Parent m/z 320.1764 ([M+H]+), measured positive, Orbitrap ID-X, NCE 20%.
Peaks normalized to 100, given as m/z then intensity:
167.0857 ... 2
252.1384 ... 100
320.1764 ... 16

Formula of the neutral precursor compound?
C20H21N3O
Assign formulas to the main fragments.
252.1384 C17H18NO+
The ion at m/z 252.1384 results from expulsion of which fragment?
C3H4N2
Q: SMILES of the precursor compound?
O=C(NCCCn1ccnc1)C(c1ccccc1)c1ccccc1
